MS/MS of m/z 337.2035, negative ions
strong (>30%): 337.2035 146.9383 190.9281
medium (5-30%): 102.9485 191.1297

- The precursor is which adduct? [M-H]-
- Which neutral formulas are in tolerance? C20H26N4O (+0.3 ppm), C15H26F4N4 (+4.2 ppm), C17H32F2O2S (+4.9 ppm); 13 CHNOPSFCl formulas within 5 ppm
- Proposed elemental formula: C20H26N4O
- Precursor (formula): C20H25N4O-
- Canonical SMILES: Cc1nc(N2CCCC2)nc(C)c1NC(=O)CCCc1ccccc1
- Instrument: Orbitrap ID-X
- CE: NCE 20%
